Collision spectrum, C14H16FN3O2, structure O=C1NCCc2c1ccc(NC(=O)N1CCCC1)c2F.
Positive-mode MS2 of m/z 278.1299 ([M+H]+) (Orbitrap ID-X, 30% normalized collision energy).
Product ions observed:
Minor: 164.0506 [C9H7FNO+] | Intermediate: 72.0806 [C4H10N+] 98.0598 [C5H8NO+] 278.1305 [C14H17FN3O2+] | Dominant: 207.0565 [C10H8FN2O2+]
